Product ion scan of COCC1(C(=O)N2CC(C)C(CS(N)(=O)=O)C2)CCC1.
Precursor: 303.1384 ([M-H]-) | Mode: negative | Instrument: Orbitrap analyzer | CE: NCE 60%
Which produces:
```
- 79.9806[100] = H2NO2S-
- 61.9701[66] = NOS-
- 78.9728[33] = HNO2S-
- 63.9619[28] = O2S-
- 64.9697[23] = HO2S-
```
